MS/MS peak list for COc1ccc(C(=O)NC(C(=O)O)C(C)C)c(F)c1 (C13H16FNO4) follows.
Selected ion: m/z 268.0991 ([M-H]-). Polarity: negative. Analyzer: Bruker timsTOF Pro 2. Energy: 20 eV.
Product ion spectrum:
S [over 30%]: 125.041 [C7H6FO-], 161.048 [C9H7NO2-], 204.103 [C12H14NO2-], 268.099 [C13H15FNO4-]
M [5 to 30%]: 105.034 [C7H5O-], 146.024 [C8H4NO2-], 174.056 [C10H8NO2-], 189.079 [C11H11NO2-], 194.062 [C10H9FNO2-], 209.086 [C11H12FNO2-], 220.098 [C12H14NO3-]
W [up to 5%]: 142.051 [C6H8NO3-], 190.088, 224.110 [C12H15FNO2-]
